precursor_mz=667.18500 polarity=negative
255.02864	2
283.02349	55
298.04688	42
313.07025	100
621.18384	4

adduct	[M+HCOO]-
neutral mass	622.1898
formula	C29H34O15
fragments	313.07025 C17H13O6-; 298.04688 C16H10O6-
class	Phenylpropanoids and polyketides > Flavonoids > Flavonoid glycosides
smiles	COc1ccc(-c2cc(=O)c3c(O)c(OC)c(OC4OC(COC5OC(C)C(O)C(O)C5O)C(O)C(O)C4O)cc3o2)cc1
name	Pectolinarin
instrument	Orbitrap ID-X
collision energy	stepped or merged NCE 15/20/60
